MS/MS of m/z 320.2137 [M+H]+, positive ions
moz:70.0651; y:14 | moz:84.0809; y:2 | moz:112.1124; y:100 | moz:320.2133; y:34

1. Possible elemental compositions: C18H26FN3O (+1.4 ppm), C10H25N9O3 (-5.1 ppm), C13H26F5N3 (+5.4 ppm), C18H29N3S (-5.6 ppm), C15H30FN3OS (-9.2 ppm); 13 CHNOPSFCl formulas within 10 ppm
2. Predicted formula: C18H26FN3O
3. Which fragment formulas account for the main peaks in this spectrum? 112.1124 C7H14N+, 70.0651 C4H8N+
4. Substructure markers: 70.0651 = pyrrolinium (proline/pyrrolidine immonium)
5. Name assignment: N-[3-fluoro-5-(pyrrolidin-1-yl)phenyl]-1-propylpyrrolidine-2-carboxamide
6. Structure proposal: CCCN1CCCC1C(=O)Nc1cc(F)cc(N2CCCC2)c1
7. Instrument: Bruker timsTOF Pro 2
8. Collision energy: stepped 20/40/60 eV
9. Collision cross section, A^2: 180.7
